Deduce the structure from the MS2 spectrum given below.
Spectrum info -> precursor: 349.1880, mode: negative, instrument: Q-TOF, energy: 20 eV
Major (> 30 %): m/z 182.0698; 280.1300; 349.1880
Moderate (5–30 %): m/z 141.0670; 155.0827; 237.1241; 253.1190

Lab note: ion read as [M-H]-, so M = 349.1880 + 1.0073 = 350.1953 Da.
Even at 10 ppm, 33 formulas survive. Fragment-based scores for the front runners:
C17H26N4O4 -0.4 ppm, 100%
C12H27ClN8O2 +2.1 ppm, 100%
C10H26N10O2S -2.3 ppm, 100%
C11H27N8O3P +2.6 ppm, 100%
Candidate C17H26N4O4 preferred (-0.4 ppm, RDBE 7); candidates such as C12H27ClN8O2 achieve the same coverage only with more heteroatom kinds.
Main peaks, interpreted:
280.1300 C13H18N3O4-, loss of C4H7N
237.1241 C12H17N2O3-, loss of C5H8N2O
155.0827 C7H11N2O2-, loss of C10H14N2O2
141.0670 C6H9N2O2-, loss of C11H16N2O2
Here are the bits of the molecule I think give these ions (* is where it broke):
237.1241 *C(NC(=O)CN1CCCC1=O)C1CCOCC1
155.0827 *C(*)NC(=O)CN1CCCC1=O
141.0670 *NC(=O)CN1CCCC1=O
ID: O1CCC(C(NC(=O)CN2CCCC2=O)c2nc(C(C)C)no2)CC1  FORMULA: C17H26N4O4
